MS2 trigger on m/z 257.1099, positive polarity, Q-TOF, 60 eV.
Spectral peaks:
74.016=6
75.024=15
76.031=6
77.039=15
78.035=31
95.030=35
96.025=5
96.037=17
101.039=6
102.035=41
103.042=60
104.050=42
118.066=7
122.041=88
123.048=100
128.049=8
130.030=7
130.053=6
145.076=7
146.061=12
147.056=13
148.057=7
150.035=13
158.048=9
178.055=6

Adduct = [M+H]+
Fragments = 150.035 C8H5FNO+, 123.048 C7H6FN+, 122.041 C7H5FN+, 104.050 C7H6N+, 103.042 C7H5N+
Formula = C12H14F2N2O2
Smiles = CC(F)(F)c1ccc(C(=O)NC2CC(O)C2)cn1
